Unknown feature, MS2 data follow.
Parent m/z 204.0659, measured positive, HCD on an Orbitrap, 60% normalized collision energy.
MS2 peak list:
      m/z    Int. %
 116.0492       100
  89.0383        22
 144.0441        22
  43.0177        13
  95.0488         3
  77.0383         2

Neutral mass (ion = [M+H]+): 204.0659 - 1.0073 = 203.0586 Da.
Within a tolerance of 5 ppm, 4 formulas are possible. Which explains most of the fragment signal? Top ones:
C11H9NO3 +1.9 ppm, 100%
C6H12F3NOS -2.7 ppm, 8%
C9H11F2NS +2.9 ppm, 15%
C8H10FNO4 -3.8 ppm, 11%
The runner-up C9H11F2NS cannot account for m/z 144.0441, which C11H9NO3 explains as C9H6NO+.
The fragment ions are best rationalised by C11H9NO3 (delta +1.9 ppm, RDBE 8).
So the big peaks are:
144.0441 C9H6NO+, loss of C2H4O2
116.0492 C8H6N+, loss of C3H4O3
Substructures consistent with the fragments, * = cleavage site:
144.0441 *c1nc(-c2ccccc2)oc1*
The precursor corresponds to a C11H9NO3 species with structure Cc1oc(-c2ccccc2)nc1C(=O)O.
Heads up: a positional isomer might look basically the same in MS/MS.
